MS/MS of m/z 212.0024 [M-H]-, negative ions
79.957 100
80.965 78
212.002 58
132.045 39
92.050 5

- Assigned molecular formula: C8H7NO4S
- Assign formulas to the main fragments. 132.045 C8H6NO-, 80.965 HO3S-, 79.957 O3S-
- Biosynthetic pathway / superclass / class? Alkaloids > Tryptophan alkaloids > Simple indole alkaloids
- Which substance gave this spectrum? Indoxyl sulfate
- SMILES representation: O=S(=O)(O)Oc1c[nH]c2ccccc12
- Instrument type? Orbitrap ID-X
- CE: NCE 30
